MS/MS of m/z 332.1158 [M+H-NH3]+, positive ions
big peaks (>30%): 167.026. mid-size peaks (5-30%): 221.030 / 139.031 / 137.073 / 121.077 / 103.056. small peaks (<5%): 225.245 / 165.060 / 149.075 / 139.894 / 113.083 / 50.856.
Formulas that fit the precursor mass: C12H26FO8P (+0.4 ppm), C17H21ClN4O2 (-0.7 ppm), C10H26ClFN6S2 (+5.1 ppm); 82 CHNOPSFCl formulas within 10 ppm
Chemical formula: C17H21ClN4O2
Which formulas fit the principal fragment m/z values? 167.026 C9H8ClO+, 139.031 C8H8Cl+, 103.056 C8H7+
Elucidated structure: Cc1cc(Cl)c(C(=O)NCC(Cc2cnn(C)c2)C(N)=O)cc1C
Which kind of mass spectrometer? Bruker timsTOF Pro 2
CE: 40 eV
Collision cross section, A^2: 173.6
